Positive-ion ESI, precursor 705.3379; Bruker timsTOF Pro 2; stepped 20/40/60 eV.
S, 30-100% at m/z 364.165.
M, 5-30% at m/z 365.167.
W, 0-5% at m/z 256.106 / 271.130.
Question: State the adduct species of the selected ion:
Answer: [2M+Na]+
Question: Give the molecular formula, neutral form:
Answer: C19H23N3O3
Question: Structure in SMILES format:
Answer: n1cc(N2CCOCC2)ccc1NC(=O)C(CC)Oc1ccccc1
